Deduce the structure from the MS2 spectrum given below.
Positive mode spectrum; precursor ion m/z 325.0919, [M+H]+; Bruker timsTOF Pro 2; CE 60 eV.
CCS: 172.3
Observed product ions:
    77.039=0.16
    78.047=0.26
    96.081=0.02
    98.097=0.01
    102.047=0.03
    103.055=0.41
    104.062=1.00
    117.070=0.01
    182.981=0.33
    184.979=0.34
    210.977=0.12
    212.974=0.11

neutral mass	324.0837
formula	C15H21BrN2O
rdbe	6
smiles	Cc1cc(C(=O)NCC2CCN(C)C2)c(C)cc1Br
